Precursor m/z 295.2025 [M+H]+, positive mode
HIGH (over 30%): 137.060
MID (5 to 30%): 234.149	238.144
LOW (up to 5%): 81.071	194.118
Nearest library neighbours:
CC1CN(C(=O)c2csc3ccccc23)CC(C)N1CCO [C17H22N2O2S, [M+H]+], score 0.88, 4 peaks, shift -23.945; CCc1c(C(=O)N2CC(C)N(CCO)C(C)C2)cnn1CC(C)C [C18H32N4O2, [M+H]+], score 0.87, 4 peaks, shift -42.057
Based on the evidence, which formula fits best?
C16H26N2O3
Main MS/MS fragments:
238.144 C13H20NO3+; 234.149 C14H20NO2+; 194.118 C11H16NO2+; 137.060 C8H9O2+
Q: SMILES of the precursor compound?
CCc1oc(C(=O)N2CC(C)N(CCO)C(C)C2)cc1C
Compound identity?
2-[(2R,6S)-4-(5-ethyl-4-methylfuran-2-carbonyl)-2,6-dimethylpiperazin-1-yl]ethan-1-ol
Instrument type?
Bruker timsTOF Pro 2
CE:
40 eV
CCS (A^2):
175.3
